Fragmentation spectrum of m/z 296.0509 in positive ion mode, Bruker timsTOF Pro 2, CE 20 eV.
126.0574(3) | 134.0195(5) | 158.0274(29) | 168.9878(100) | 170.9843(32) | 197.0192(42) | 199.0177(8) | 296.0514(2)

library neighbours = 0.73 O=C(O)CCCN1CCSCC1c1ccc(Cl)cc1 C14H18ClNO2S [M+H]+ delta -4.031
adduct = [M+H-CH3OH]+
candidate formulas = C15H18ClNO3S (+0.8 ppm), C15H15ClFNO4 (+7.6 ppm), C14H15FNO5P (+8.1 ppm); 79 CHNOPSFCl formulas within 10 ppm
formula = C15H18ClNO3S
groups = ester; amide; methoxy; thioether; benzene ring; aryl chloride
smiles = c1cc(C2CSCCN2C(=O)CCC(=O)OC)ccc1Cl
